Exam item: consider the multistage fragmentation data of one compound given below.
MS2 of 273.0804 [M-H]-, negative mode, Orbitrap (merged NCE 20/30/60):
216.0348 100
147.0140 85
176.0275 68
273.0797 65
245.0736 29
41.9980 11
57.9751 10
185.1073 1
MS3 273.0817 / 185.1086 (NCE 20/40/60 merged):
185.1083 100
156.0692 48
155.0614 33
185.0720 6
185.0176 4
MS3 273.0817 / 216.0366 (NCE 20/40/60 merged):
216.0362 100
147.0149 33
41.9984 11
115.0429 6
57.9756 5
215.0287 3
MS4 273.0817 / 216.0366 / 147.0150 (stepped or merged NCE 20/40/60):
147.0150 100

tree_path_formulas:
C13H13N4OS-, minus C2H5N2 gives C11H8N2OS-
Formula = C13H14N4OS
Smiles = O=C(Nc1snnc1-c1ccccc1)C1CCCN1
